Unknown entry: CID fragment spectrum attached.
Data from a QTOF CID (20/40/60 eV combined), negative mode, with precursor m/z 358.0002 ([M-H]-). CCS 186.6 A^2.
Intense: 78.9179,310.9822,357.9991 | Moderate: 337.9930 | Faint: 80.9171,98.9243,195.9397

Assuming [M-H]-, subtracting the adduct gives 358.0002 + 1.0073 = 359.0075 Da for the neutral.
Elemental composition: C16H11BrFN3O, +1.5 ppm, RDBE 12.
How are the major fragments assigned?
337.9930 C16H9BrN3O-, loss of hydrogen fluoride (FH)
78.9179 Br-, loss of C16H10FN3O; bromide
Bond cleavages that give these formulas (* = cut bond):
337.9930 *c1cc(Br)ccc1NC(=O)c1cccc(-n2cccn2)c1
Final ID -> O=C(Nc1ccc(Br)cc1F)c1cccc(-n2cccn2)c1 | C16H11BrFN3O
